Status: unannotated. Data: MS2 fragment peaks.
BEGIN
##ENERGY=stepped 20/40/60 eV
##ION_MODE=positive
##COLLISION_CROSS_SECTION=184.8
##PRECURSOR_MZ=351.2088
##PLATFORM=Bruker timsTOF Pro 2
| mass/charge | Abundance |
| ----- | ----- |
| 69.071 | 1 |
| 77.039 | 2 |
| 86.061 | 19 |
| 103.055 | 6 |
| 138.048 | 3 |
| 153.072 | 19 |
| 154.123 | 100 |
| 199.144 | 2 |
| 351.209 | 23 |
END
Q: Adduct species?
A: [M+H]+
Q: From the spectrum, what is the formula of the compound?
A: C19H27FN2O3
Q: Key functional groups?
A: amide; methoxy; tertiary amine; benzene ring; morpholine; aryl fluoride
Q: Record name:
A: 4-(cyclobutylmethyl)-N-[1-(2-fluoro-6-methoxyphenyl)ethyl]morpholine-3-carboxamide
Q: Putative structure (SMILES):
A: CC(NC(=O)C1COCCN1CC1CCC1)c1c(F)cccc1OC
